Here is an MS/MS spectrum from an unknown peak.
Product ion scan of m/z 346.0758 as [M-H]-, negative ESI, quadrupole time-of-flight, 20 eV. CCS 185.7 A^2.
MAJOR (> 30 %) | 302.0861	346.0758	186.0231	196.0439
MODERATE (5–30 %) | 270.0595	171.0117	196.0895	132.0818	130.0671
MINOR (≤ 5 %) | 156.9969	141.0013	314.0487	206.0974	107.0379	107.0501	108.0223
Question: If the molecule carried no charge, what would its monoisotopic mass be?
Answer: 347.0827
Question: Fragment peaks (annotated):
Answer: 302.0861 C16H16NO3S-, 270.0595 C15H12NO2S-, 196.0439 C9H10NO2S-, 186.0231 C7H8NO3S-, 171.0117 C7H7O3S-
Question: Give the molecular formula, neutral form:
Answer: C17H17NO5S
Question: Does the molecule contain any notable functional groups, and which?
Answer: carboxylic acid, methoxy, sulfonamide, benzene ring
Question: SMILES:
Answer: c1c(C(=O)O)ccc(OC)c1S(=O)(=O)NCC1Cc2ccccc21
